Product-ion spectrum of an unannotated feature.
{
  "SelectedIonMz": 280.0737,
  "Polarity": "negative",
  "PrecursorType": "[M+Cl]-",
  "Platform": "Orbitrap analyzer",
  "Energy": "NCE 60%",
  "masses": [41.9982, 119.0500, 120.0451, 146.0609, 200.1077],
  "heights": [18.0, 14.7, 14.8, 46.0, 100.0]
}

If [M+Cl]- is correct, the neutral compound is 280.0737 - 34.9694 = 245.1043 Da.
Q: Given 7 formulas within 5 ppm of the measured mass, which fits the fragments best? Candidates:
C9H16ClN5O -0.2 ppm, 9%
C8H16N5O2P +0.6 ppm, 48%
C7H12FN7O2 +2.6 ppm, 48%
C14H15NO3 -3.6 ppm, 100%
C6H17ClFN5O2 -4.8 ppm, 52%
Fragment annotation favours C14H15NO3, with a -3.6 ppm error and RDBE of 8.
What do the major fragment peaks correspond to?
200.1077 C13H14NO-, loss of CHClO2
146.0609 C9H8NO-, loss of C5H7ClO2
120.0451 C7H6NO-, loss of C7H9ClO2
41.9982 CNO-, loss of C13H15ClO2; cyanate
Here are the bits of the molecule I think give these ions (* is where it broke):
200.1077 *c1cccc(C(=O)NC2CC=CCC2)c1
120.0451 *NC(=O)c1cccc(*)c1
Output: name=3-[(cyclohex-3-en-1-yl)carbamoyl]benzoic acid; formula=C14H15NO3; smiles=O=C(O)c1cccc(C(=O)NC2CC=CCC2)c1
